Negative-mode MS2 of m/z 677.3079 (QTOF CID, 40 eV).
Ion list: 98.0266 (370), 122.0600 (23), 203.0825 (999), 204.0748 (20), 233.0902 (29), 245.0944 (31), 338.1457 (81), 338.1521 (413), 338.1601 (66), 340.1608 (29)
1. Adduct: [2M-H]-
2. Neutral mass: 339.1583
3. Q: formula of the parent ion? C38H41N6O6-
4. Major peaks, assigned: 338.1521 C19H20N3O3-, 245.0944 C13H13N2O3-, 203.0825 C11H11N2O2-, 98.0266 C4H4NO2-
5. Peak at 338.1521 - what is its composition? C19H20N3O3-
6. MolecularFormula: C19H21N3O3
7. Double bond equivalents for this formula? 11
8. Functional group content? amide; lactam; benzene ring; pyridine
9. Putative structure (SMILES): Cc1cc(C)c(CNC(=O)C2CC(=O)N(c3ccccc3)C2)c(=O)[nH]1
